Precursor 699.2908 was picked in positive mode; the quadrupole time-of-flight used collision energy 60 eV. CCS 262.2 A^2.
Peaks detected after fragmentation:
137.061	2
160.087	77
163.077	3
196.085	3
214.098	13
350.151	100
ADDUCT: [2M+H]+
NEUTRAL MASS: 349.1426
FORMULA: C20H19N3O3
SMILES: COc1ccc2c(c1)OCC(C(=O)Nc1ccc(-c3c[nH]cn3)cc1)C2
